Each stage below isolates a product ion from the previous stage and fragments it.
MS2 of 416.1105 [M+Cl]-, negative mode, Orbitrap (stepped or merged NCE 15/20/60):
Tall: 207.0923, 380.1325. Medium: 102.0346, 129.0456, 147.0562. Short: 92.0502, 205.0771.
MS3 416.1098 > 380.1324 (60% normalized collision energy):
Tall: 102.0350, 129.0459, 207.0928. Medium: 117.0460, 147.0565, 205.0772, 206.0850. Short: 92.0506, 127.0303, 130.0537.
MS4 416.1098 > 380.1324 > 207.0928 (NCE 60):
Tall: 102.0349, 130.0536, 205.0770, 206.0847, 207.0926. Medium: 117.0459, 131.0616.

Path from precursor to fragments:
C20H17ClF2N5O- -(ClH)-> C20H16F2N5O- -(C6H5F2N3O)-> C14H11N2-
FORMULA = C20H17F2N5O
SMILES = Cn1ncc(NC(=O)C(c2ccccc2)n2cnc3ccccc32)c1C(F)F
